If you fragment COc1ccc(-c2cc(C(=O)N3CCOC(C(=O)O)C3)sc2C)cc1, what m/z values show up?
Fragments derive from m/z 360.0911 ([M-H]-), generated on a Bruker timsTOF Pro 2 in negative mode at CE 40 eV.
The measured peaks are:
m/z:
187.022, 188.030, 203.054
norm. int.:
25, 100, 70
ion:
C11H7OS-, C11H8OS-, C12H11OS-
Collision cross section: 190.1
